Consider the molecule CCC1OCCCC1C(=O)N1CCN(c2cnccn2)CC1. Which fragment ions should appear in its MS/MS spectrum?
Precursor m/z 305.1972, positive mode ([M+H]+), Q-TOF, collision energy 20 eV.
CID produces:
[71.0501, 2] [95.0862, 4] [113.0966, 25] [122.0718, 3] [141.0918, 12] [165.1143, 99] [191.0934, 8] [287.1872, 3] [305.1976, 100]
CCS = 173.3
